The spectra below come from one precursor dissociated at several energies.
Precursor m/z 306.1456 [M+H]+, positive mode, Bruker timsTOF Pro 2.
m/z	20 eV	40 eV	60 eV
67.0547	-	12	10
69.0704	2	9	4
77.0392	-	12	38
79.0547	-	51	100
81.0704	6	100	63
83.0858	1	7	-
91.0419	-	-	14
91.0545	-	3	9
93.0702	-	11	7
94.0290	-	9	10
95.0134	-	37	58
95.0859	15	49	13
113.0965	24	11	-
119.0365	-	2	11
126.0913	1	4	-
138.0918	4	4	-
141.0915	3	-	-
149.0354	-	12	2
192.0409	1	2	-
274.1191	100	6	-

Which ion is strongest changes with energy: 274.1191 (C14H16N3O3+) at the low end, 79.0547 (C6H7+) at the high end.
Question: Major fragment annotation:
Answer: 274.1191 C14H16N3O3+; 149.0354 C7H5N2O2+; 113.0965 C7H13O+; 95.0859 C7H11+; 93.0702 C7H9+; 91.0419 C6H5N+; 81.0704 C6H9+; 79.0547 C6H7+
Question: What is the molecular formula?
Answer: C15H19N3O4
Question: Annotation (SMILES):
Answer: COCCC(C)(C=C)C(=O)NCc1noc(-c2ccco2)n1
